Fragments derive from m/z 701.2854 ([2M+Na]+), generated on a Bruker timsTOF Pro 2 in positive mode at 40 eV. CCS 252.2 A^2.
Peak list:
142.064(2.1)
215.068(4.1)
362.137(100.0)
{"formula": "C20H21NO4", "smiles": "O=C(O)CN(Cc1ccccc1)C(=O)c1cccc(C2CCOC2)c1"}
